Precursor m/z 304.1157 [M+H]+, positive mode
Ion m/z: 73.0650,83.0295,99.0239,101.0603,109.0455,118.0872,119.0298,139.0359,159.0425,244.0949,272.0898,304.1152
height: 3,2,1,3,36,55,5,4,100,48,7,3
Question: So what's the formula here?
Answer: C14H16F3NO3
Question: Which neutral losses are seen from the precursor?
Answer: CH4O (methanol) to 272.0898
Question: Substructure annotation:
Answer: ester, amide, methoxy, benzene ring, trifluoromethyl
Question: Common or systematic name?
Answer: methyl 2-methyl-2-{2-[4-(trifluoromethyl)phenyl]acetamido}propanoate
Question: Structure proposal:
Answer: COC(=O)C(C)(C)NC(=O)Cc1ccc(C(F)(F)F)cc1
Question: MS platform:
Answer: Bruker timsTOF Pro 2
Question: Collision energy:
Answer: 20/40/60 eV combined
Question: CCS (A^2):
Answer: 164.5
